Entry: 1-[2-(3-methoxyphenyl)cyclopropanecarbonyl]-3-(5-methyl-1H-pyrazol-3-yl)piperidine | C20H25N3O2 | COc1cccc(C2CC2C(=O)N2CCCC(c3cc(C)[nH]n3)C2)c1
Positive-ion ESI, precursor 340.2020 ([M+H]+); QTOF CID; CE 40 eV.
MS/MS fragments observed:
abundant (>30%)	175.0768,166.1346,160.0527
less abundant (5-30%)	164.1192,157.0658,149.1079,147.0822,144.0576,143.0498,137.1085,132.0576,115.0552,97.0771,91.0554
